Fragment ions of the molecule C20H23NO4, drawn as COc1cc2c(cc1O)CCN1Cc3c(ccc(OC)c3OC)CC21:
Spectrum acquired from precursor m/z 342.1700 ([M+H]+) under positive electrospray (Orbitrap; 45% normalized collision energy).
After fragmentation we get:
large, above 30% of base peak	178.0861 [C10H12NO2+]
medium, 5-30%	151.0752 [C9H11O2+], 342.1694 [C20H24NO4+]
small, below 5%	163.0627 [C9H9NO2+], 165.0909 [C10H13O2+], 176.0705 [C10H10NO2+], 119.0490 [C8H7O+], 150.0674 [C9H10O2+]
